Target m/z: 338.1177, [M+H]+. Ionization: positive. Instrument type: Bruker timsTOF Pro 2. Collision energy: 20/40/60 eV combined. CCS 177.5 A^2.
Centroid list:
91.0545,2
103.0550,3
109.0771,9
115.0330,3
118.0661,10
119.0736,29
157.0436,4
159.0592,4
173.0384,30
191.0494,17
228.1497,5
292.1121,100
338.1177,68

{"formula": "C15H19N3O4S", "smiles": "CCn1cc(S(=O)(=O)NC(Cc2ccccc2)C(=O)O)nc1C"}
